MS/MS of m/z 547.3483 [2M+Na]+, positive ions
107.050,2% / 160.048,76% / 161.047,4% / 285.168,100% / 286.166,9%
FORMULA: C14H22N4O
FRAGMENTS: 285.168 C14H22N4NaO+; 160.048 C6H7N3NaO+
SMILES: Cc1cc(NC(=O)N2CCC3(CCC3)CC2)nn1C
INSTRUMENT: Bruker timsTOF Pro 2
COLLISION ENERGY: 60 eV
CCS: 251.3
